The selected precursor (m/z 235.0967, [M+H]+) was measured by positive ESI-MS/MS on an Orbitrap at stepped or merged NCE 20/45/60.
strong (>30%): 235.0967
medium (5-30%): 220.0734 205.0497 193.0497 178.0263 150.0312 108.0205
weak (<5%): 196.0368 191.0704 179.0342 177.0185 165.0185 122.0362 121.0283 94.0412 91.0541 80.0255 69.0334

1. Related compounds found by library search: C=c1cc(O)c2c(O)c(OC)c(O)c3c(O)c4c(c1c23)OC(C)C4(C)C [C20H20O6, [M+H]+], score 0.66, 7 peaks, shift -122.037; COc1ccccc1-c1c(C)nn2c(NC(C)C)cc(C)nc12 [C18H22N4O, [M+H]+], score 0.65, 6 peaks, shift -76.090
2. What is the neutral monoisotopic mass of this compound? 234.0892
3. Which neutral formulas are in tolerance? C13H14O4 (+0.9 ppm), C6H14N6O2S (-2.0 ppm), C10H15FO5 (-4.0 ppm), C14H10N4 (-4.8 ppm); 6 CHNOPSFCl formulas within 5 ppm
4. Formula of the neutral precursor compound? C13H14O4
5. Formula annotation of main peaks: 220.0734 C12H12O4+, 205.0497 C11H9O4+, 193.0497 C10H9O4+, 179.0342 C9H7O4+, 178.0263 C9H6O4+, 150.0312 C8H6O3+, 108.0205 C6H4O2+, 69.0334 C4H5O+
6. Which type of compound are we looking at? Organoheterocyclic compounds > Benzopyrans > 1-benzopyrans
7. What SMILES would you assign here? COc1cc2c(c3c1C(=O)CC(C)O3)CCO2
8. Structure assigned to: Antibiotic LL-D253gamma
